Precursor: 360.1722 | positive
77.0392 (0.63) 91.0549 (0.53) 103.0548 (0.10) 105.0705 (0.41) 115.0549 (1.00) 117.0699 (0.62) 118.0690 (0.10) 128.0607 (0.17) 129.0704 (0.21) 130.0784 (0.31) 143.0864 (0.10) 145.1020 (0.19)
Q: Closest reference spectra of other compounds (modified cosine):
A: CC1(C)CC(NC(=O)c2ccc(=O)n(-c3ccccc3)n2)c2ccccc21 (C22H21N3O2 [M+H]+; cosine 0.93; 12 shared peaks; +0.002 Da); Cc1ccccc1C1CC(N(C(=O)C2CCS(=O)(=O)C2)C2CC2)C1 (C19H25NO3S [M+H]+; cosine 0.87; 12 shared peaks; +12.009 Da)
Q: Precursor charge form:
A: [M+H]+
Q: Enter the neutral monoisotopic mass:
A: 359.1634
Q: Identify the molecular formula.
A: C22H21N3O2
Q: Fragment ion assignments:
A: 145.1020 C11H13+, 130.0784 C10H10+, 129.0704 C10H9+, 117.0699 C9H9+, 115.0549 C9H7+, 105.0705 C8H9+, 91.0549 C7H7+, 77.0392 C6H5+
Q: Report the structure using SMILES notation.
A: c1ccccc1-n1nc(C(=O)N2Cc3ccccc3CC2CC)ccc1=O
Q: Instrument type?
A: Bruker timsTOF Pro 2
Q: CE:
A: 60 eV
Q: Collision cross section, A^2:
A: 191.0
